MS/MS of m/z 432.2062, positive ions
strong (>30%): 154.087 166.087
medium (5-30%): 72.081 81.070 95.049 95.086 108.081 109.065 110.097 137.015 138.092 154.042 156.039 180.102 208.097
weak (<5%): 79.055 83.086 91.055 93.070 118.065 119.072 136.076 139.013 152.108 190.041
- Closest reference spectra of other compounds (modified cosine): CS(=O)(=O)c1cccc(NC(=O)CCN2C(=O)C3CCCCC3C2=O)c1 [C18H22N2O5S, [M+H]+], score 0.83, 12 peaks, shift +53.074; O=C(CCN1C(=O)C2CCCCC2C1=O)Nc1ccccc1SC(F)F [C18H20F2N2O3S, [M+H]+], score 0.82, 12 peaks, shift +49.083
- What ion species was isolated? [M+H]+
- Formula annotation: C23H30ClN3O3
- Resolved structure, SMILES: C(CN1C(=O)C2CCCCC2C1=O)C(=O)NCC(c1ccccc1Cl)N1CCCC1
- Title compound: N-[2-(2-chlorophenyl)-2-(pyrrolidin-1-yl)ethyl]-3-(1,3-dioxo-octahydro-1H-isoindol-2-yl)propanamide
- MS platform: Bruker timsTOF Pro 2
- Collision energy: 60 eV
- Collision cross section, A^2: 198.0
